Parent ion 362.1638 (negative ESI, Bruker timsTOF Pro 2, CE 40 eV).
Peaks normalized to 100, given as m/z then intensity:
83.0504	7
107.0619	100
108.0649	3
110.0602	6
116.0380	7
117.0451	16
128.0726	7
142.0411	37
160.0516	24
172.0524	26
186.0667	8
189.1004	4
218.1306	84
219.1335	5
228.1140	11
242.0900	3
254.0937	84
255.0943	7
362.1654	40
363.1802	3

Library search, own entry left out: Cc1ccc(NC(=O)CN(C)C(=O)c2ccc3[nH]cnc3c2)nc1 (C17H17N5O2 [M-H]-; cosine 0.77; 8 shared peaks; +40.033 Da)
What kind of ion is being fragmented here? [M-H]-
What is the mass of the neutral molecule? 363.1695
Formula: C20H21N5O2
What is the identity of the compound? 1-(1H-1,3-benzodiazole-5-carbonyl)-N-(5-methylpyridin-2-yl)piperidine-3-carboxamide
Write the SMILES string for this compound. C1C(C(=O)Nc2ccc(C)cn2)CCCN1C(=O)c1ccc2[nH]cnc2c1
